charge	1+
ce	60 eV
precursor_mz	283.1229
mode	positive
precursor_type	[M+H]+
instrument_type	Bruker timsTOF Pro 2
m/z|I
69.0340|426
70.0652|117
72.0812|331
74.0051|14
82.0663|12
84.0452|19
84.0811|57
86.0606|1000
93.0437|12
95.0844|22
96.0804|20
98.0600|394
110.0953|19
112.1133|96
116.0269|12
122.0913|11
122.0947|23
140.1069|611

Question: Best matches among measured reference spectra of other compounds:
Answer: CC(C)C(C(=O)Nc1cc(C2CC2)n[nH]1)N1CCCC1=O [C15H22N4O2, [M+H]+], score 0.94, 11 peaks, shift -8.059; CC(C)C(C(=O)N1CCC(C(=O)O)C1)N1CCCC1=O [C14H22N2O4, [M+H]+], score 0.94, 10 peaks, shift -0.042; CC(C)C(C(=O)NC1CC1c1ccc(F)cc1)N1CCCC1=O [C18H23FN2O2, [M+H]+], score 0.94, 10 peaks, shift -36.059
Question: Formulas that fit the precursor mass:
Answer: C12H18N4O2S (+2.0 ppm), C7H13F3N8O (-2.9 ppm), C11H20ClFN2O3 (+3.5 ppm), C7H19ClN8S (+5.1 ppm), C9H16F2N4O4 (+5.9 ppm); 25 CHNOPSFCl formulas within 10 ppm
Question: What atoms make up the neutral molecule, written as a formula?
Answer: C12H18N4O2S
Question: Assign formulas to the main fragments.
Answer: 140.1069 C8H14NO+; 98.0600 C5H8NO+; 86.0606 C4H8NO+; 72.0812 C4H10N+; 69.0340 C4H5O+
Question: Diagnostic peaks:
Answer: 72.0812 = valine immonium; 70.0652 = pyrrolinium (proline/pyrrolidine immonium)
Question: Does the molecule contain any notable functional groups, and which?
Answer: amide, lactam
Question: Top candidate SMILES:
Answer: O=C1CCCN1C(C(=O)Nc1nc(C)ns1)C(C)C
